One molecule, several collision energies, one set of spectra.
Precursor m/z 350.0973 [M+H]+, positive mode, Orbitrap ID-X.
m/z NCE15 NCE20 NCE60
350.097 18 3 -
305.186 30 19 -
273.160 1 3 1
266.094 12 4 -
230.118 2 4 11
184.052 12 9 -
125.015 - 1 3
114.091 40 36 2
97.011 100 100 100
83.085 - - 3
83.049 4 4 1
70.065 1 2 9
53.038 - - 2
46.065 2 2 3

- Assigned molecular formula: C18H20ClNO2S
- Predicted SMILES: O=C(Cc1ccccc1Cl)N(Cc1cccs1)C1CCOCC1
